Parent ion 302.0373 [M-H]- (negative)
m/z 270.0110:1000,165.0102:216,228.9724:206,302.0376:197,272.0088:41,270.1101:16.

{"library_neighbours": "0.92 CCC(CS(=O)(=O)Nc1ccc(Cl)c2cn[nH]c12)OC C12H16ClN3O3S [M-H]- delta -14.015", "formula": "C11H14ClN3O3S", "fragments": "270.0110 C10H9ClN3O2S-", "name": "N-(5-chloro-1H-indazol-7-yl)-2-methoxypropane-1-sulfonamide", "smiles": "COC(C)CS(=O)(=O)Nc1cc(Cl)cc2cn[nH]c12", "instrument": "Bruker timsTOF Pro 2", "collision_energy": "20 eV", "ccs": "161.9"}
